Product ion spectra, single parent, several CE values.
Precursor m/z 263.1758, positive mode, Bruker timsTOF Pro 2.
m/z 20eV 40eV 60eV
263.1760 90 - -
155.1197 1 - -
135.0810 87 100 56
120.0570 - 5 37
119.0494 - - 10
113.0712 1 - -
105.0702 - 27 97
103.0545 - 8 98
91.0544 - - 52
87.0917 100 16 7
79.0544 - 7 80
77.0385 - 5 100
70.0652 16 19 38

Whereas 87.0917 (C4H11N2+) is the most intense fragment under gentle conditions, 77.0385 (C6H5+) prevails under harsh ones.
Question: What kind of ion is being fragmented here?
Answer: [M+H]+
Question: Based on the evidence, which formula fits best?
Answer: C15H22N2O2
Question: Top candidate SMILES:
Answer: COc1ccc(C(C)CC(=O)N2CCC(N)C2)cc1
